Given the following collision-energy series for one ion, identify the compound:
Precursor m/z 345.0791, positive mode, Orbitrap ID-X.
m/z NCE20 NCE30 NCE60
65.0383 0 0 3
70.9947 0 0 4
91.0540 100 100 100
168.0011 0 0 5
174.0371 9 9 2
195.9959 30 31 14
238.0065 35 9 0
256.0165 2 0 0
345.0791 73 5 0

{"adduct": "[M+H]+", "fragments": "238.0065 C11H6ClFNO2+; 195.9959 C9H4ClFNO+; 91.0540 C7H7+", "formula": "C18H14ClFN2O2", "smiles": "c1(-c2c(F)cccc2Cl)noc(C)c1C(=O)NCc1ccccc1"}
